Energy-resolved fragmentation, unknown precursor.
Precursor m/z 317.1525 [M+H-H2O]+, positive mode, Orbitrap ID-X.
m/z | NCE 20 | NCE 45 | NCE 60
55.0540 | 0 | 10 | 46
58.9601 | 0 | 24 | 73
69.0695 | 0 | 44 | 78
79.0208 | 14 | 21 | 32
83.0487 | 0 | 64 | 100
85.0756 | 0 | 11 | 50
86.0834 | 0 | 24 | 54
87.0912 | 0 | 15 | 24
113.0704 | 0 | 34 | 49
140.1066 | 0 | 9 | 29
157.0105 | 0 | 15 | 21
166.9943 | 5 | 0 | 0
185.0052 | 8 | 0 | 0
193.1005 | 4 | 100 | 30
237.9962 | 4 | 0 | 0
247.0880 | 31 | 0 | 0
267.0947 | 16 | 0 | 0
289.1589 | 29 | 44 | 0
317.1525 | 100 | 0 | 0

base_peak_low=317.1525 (C14H25N2O4S+); base_peak_high=83.0487 (C5H7O+)
Question: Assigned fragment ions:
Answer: 289.1589 C13H25N2O3S+, 193.1005 C7H17N2O2S+, 140.1066 C8H14NO+, 113.0704 C5H9N2O+, 87.0912 C4H11N2+, 86.0834 C4H10N2+, 85.0756 C4H9N2+, 83.0487 C5H7O+
Question: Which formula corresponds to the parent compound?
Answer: C14H26N2O5S
Question: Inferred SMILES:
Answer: CCCS(=O)(=O)N1CCN(C(=O)CC(C)(C)CC(=O)O)CC1
